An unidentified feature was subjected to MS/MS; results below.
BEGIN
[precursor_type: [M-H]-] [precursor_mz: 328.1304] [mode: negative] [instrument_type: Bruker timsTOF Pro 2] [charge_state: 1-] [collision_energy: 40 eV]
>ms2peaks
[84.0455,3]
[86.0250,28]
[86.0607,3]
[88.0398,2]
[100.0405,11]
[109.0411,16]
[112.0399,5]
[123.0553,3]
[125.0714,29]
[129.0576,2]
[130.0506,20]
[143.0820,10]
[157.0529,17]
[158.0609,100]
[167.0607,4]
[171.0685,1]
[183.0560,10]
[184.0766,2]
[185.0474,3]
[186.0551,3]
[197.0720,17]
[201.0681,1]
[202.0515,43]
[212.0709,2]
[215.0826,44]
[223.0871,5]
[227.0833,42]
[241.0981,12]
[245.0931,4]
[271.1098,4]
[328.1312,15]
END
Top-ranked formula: C17H19N3O4. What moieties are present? amide; phenol; benzene ring; pyridine; morpholine. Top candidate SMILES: CNC(=O)C1CN(C(=O)c2cnc3c(C)cccc3c2O)CCO1.
